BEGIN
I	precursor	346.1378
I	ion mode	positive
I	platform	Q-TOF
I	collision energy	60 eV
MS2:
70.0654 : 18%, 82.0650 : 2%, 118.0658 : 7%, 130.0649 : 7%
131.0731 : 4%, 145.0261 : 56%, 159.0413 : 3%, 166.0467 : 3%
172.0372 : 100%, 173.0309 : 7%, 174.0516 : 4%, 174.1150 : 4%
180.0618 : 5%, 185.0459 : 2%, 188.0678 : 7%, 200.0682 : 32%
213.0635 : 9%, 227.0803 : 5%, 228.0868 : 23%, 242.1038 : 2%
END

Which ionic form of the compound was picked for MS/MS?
[M+H]+
Neutral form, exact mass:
345.1300
MolecularFormula:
C15H18F3N3O3
Best-matching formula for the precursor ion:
C15H19F3N3O3+
Fragment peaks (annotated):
200.0682 C10H9F3N+, 172.0372 C8H5F3N+, 145.0261 C7H4F3+
Hydrogen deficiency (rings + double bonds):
7
Canonical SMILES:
O=C(O)CNC(=O)CN1CCN(c2ccc(C(F)(F)F)cc2)CC1
